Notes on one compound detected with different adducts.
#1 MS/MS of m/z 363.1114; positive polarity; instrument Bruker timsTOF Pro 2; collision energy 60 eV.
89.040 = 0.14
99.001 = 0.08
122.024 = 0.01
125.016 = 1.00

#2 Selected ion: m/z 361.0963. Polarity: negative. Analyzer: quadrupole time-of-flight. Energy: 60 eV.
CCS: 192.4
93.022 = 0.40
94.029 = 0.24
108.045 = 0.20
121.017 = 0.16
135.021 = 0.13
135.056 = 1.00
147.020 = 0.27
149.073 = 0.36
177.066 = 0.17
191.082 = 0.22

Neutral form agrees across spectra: 362.1041 from 363.1114 as [M+H]+, 362.1036 from 361.0963 as [M-H]-.
{"formula": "C18H19ClN2O4", "fragments": "from the [M+H]+ precursor, 125.016 C7H6Cl+; 89.040 C7H5+", "smiles": "CC(C)C(NC(=O)c1ccc(=O)n(Cc2ccccc2Cl)c1)C(=O)O", "name": "(2R)-2-({1-[(2-chlorophenyl)methyl]-6-oxo-1,6-dihydropyridin-3-yl}formamido)-3-methylbutanoic acid"}
